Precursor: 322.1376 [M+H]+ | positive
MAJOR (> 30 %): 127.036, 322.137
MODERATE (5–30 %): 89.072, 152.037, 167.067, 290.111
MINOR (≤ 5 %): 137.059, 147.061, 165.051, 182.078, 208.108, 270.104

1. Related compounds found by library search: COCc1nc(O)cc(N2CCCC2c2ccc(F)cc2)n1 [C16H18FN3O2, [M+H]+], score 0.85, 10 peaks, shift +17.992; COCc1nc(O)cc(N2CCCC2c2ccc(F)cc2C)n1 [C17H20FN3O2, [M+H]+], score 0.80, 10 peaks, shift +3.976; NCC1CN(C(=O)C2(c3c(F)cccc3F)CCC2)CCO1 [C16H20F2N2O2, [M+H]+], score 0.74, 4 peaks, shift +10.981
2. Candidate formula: C16H17F2N3O2
3. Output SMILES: COCc1nc(O)cc(N2CCCC2c2ccc(F)cc2F)n1
4. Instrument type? Bruker timsTOF Pro 2
5. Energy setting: 20/40/60 eV combined
6. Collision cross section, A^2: 173.5
